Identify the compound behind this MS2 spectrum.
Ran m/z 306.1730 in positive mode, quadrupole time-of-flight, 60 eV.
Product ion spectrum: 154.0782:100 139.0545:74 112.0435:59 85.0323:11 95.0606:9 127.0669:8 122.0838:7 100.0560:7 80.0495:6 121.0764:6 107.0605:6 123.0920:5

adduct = [M+H]+
neutral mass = 305.1652
precursor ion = C15H21FN5O+
formula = C15H20FN5O
groups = aniline nitrogen, pyrazole, pyrimidine, aryl fluoride
smiles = c1nc(CC)c(F)c(NCC2CCOC2c2ccnn2C)n1
